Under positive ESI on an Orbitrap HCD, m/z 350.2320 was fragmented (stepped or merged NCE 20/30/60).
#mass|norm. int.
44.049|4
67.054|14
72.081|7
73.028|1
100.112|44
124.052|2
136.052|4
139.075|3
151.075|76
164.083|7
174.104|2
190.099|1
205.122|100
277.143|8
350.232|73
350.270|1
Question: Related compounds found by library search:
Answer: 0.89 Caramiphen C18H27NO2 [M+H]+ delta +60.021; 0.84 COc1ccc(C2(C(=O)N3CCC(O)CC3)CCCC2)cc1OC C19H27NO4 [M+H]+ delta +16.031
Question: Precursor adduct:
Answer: [M+H]+
Question: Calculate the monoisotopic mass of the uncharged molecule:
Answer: 349.2253
Question: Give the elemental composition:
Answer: C20H31NO4
Question: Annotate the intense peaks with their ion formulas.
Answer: 277.143 C16H21O4+, 205.122 C13H17O2+, 151.075 C9H11O2+, 100.112 C6H14N+, 67.054 C5H7+
Question: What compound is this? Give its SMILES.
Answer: CCN(CC)CCOC(=O)C1(c2ccc(OC)c(OC)c2)CCCC1
